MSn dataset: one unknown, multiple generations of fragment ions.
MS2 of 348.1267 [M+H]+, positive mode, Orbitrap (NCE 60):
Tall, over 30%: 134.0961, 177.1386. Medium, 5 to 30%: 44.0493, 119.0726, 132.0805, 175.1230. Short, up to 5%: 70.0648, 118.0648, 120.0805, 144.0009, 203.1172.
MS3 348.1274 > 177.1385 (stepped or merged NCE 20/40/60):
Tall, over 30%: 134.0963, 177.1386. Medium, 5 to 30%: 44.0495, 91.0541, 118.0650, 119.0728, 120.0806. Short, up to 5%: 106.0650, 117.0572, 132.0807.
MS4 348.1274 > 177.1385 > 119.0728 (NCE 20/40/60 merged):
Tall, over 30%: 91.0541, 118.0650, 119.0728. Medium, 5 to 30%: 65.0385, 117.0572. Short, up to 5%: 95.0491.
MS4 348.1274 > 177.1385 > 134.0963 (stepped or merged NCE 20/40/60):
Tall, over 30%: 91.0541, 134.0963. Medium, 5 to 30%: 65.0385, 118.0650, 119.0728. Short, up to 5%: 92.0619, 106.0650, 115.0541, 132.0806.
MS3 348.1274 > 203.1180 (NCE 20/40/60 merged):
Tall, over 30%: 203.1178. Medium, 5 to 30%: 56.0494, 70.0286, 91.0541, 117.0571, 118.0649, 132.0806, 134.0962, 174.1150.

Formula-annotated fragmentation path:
C18H20ClFN3O+ -(C7H3ClFNO)-> C11H17N2+ -(C3H8N)-> C8H9N+
C18H20ClFN3O+ -(C7H3ClFNO)-> C11H17N2+ -(C2H5N)-> C9H12N+
C18H20ClFN3O+ -(C6H5ClFN)-> C12H15N2O+
Question: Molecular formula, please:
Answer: C18H19ClFN3O
Question: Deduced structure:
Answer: Cc1ccccc1N1CCN(C(=O)Nc2ccc(F)c(Cl)c2)CC1
